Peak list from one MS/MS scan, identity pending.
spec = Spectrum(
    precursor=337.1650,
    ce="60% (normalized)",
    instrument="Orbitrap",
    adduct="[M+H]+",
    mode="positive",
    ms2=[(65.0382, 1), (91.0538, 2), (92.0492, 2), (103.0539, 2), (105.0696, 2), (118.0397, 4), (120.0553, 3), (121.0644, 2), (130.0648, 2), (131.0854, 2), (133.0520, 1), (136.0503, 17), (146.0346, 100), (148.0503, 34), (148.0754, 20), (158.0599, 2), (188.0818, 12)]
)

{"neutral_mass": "336.1586", "precursor_ion": "C19H21N4O2+", "fragments": "188.0818 C10H10N3O+; 148.0754 C9H10NO+; 148.0503 C7H6N3O+; 146.0346 C7H4N3O+; 118.0397 C6H4N3+", "formula": "C19H20N4O2", "smiles": "CC(C)n1ncc2cc(C(=O)N3CCc4ccc(O)cc4C3)cnc21"}
